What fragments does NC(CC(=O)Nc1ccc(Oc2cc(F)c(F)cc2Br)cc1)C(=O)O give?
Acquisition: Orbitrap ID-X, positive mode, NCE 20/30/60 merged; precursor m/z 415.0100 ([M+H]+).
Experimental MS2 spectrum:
+++ (above 30% of base peak): 74.0233 [C2H4NO2+]; 93.0570 [C6H7N+]; 119.0853; 299.9834 [C12H9BrF2NO+]
++ (5-30%): 43.0177 [C2H3O+]; 44.0494 [C2H6N+]; 46.0286 [CH4NO+]; 88.0391 [C3H6NO2+]; 323.9835 [C14H9BrF2NO+]; 369.0043 [C15H12BrF2N2O2+]; 415.0100 [C16H14BrF2N2O4+]
+ (below 5%): 145.0519 [C9H7NO+]
